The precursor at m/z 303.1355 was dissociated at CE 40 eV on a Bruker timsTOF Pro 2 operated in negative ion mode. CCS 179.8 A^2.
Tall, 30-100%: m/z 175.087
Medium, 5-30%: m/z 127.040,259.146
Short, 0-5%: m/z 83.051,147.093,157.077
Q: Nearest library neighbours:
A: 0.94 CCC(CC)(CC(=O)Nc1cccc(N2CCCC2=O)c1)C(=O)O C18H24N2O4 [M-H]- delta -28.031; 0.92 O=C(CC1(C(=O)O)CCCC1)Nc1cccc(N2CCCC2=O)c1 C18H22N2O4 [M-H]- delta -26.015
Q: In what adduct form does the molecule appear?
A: [M-H]-
Q: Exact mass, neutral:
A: 304.1423
Q: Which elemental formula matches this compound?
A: C16H20N2O4
Q: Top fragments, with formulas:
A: 259.146 C15H19N2O2-, 175.087 C10H11N2O-, 147.093 C9H11N2-, 127.040 C6H7O3-, 83.051 C5H7O-
Q: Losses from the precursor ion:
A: CO2 (carbon dioxide) to 259.146
Q: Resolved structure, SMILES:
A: CC(C)(CC(=O)Nc1cccc(N2CCCC2=O)c1)C(=O)O
